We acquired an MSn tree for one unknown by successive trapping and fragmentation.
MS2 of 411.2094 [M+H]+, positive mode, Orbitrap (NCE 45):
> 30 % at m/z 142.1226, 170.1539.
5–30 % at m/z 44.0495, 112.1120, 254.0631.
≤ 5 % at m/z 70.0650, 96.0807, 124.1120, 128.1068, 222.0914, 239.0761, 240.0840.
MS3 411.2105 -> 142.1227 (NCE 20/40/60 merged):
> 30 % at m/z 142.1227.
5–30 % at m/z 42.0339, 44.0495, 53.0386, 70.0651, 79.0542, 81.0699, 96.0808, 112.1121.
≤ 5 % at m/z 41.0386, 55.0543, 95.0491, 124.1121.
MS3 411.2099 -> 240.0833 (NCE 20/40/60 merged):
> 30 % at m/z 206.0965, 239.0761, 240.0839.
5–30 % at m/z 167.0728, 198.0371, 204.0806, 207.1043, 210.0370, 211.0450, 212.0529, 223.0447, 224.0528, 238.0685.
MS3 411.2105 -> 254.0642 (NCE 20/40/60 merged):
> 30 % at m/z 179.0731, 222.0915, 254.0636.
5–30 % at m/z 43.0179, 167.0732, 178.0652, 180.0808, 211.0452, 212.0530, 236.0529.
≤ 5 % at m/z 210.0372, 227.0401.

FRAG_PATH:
C24H31N2O2S+ -(C16H15NOS)-> C8H16NO+
C24H31N2O2S+ -(C9H17NO2)-> C15H14NS+
C24H31N2O2S+ -(C9H19NO)-> C15H12NOS+
FORMULA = C24H30N2O2S
CLASS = Organoheterocyclic compounds > Benzothiazines > Phenothiazines
NAME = Piperacetazine
SMILES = CC(=O)c1ccc2c(c1)N(CCCN1CCC(CCO)CC1)c1ccccc1S2
